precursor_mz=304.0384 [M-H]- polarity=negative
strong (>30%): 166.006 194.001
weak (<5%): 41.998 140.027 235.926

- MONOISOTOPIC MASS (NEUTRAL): 305.0455
- Give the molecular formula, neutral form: C15H12ClNO4
- Which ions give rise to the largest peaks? 194.001 C9H5ClNO2-; 166.006 C8H5ClNO-
- Known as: 4-chloro-3-[2-(furan-2-yl)-2-oxoethyl]-3-hydroxy-7-methyl-1,3-dihydro-2H-indol-2-one
- Putative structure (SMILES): Cc1ccc(Cl)c2c1NC(=O)C2(O)CC(=O)c1ccco1
- Which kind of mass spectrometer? Orbitrap ID-X, MSn scans merged into one pseudo-MS2
- Which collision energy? merged NCE 15/20/40/60
